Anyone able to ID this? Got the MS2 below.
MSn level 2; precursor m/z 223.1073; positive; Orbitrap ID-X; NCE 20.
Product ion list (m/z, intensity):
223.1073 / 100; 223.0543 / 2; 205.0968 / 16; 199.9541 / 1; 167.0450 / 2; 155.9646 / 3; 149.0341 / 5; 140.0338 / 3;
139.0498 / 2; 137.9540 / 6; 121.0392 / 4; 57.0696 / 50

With [M+H]+ as the ion type, we get M = 223.1073 - 1.0073 = 222.1000.
With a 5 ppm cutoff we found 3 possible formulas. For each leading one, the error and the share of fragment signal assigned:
C9H16F2N2S -0.9 ppm, 57%
C11H14N2O3 -1.9 ppm, 89%
C6H15ClN6O +2.0 ppm, 54%
The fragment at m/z 205.0968 argues against C9H16F2N2S, since only C11H14N2O3 gives a fit, namely C11H13N2O2+.
Note: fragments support C11H14N2O3 best. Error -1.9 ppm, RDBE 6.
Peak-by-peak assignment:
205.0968 C11H13N2O2+, loss of water (H2O)
149.0341 C7H5N2O2+, loss of C4H10O
121.0392 C6H5N2O+, loss of C5H10O2
57.0696 C4H9+, loss of C7H6N2O3; butyl cation
Explained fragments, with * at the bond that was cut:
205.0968 *C(=O)c1ccc(NC(=O)C(C)(C)C)nc1
149.0341 *C(=O)Nc1ccc(C(*)=O)cn1
57.0696 *C(C)(C)C
Identified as 6-(2,2-Dimethyl-propionylamino)-nicotinic acid (C11H14N2O3); SMILES: CC(C)(C)C(=O)Nc1ccc(C(=O)O)cn1
